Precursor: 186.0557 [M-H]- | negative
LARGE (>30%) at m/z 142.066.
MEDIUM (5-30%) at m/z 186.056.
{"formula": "C11H9NO2", "smiles": "Cc1nc2ccccc2cc1C(=O)O", "instrument": "Orbitrap ID-X", "collision_energy": "NCE 15"}
